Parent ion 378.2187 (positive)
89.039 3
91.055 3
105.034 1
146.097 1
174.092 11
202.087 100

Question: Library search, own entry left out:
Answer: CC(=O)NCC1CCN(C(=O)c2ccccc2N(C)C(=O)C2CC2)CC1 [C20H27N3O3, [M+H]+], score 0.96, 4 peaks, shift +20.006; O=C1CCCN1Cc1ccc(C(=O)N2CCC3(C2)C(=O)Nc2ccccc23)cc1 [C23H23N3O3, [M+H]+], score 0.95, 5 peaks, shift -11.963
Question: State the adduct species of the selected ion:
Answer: [M+H]+
Question: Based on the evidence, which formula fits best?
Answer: C23H27N3O2
Question: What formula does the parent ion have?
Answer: C23H28N3O2+
Question: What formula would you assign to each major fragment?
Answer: 202.087 C12H12NO2+; 174.092 C11H12NO+; 91.055 C7H7+
Question: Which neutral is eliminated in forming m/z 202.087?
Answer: C11H16N2
Question: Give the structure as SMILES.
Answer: Cc1ccccc1N1CCN(C(=O)c2ccc(CN3CCCC3=O)cc2)CC1
Question: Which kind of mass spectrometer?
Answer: Bruker timsTOF Pro 2
Question: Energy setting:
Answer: 40 eV
Question: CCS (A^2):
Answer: 204.8
